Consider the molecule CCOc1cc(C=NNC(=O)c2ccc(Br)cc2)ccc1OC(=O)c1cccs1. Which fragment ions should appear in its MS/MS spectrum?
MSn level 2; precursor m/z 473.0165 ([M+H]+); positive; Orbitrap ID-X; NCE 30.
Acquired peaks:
major (>30%): 110.990 [C5H3OS+] | moderate (5-30%): 182.944 [C7H4BrO+] 274.054 [C14H12NO3S+] 473.016 [C21H18BrN2O4S+] | minor (<5%): 199.970 [C7H7BrNO+]
